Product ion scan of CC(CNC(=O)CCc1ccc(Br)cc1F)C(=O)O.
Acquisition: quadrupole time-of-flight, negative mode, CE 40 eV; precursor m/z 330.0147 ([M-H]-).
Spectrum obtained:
strong (>30%): 78.919 102.057 223.972
weak (<5%): 73.031 144.045
Ion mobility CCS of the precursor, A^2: 167.8
